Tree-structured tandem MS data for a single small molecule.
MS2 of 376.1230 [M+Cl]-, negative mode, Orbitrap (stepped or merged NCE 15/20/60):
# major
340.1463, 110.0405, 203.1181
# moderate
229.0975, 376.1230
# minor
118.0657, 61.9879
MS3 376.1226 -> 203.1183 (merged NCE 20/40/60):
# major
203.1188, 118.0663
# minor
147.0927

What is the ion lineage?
C19H20ClFN3O2- -(C7H5ClFNO)-> C12H15N2O-
formula	C19H20FN3O2
smiles	Fc1ccccc1NC(=O)Nc1ccc2c(c1)CN(C(=O)CC)CC2
